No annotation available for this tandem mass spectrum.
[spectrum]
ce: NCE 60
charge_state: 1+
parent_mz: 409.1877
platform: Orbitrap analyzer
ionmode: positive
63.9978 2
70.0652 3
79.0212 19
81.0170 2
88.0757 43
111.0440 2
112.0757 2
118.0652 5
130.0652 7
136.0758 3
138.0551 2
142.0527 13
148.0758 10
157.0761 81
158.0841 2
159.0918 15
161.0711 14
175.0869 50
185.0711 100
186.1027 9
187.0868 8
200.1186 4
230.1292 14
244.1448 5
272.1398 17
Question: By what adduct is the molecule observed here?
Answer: [M+H]+
Question: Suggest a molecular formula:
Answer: C22H24N4O4
Question: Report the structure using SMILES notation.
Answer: Cc1cc(C(C)Nc2ccccc2C(=O)O)c2nc(N3CCOCC3)cc(=O)n2c1
